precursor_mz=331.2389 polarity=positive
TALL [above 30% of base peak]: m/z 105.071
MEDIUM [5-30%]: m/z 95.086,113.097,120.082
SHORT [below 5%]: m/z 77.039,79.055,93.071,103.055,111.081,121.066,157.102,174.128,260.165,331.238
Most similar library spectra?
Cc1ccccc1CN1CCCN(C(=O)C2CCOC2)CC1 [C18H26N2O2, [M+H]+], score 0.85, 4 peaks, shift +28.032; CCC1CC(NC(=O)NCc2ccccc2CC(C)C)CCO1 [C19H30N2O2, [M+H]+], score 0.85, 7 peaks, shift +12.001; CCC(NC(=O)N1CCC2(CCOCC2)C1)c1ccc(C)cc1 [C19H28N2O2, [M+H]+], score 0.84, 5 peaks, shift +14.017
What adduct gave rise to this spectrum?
[M+H]+
What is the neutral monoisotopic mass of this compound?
330.2307
Possible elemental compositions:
C20H30N2O2 (+2.7 ppm), C15H30F4N2O (+6.7 ppm), C25H30 (-9.5 ppm); 13 CHNOPSFCl formulas within 10 ppm
Molecular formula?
C20H30N2O2
What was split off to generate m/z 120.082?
C12H21NO2
What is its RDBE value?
7
Structure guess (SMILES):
CC(C)C1OCCC1C(=O)NCc1cccc(CN2CCCC2)c1
MS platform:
Bruker timsTOF Pro 2
Energy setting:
40 eV
Collision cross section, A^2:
173.7
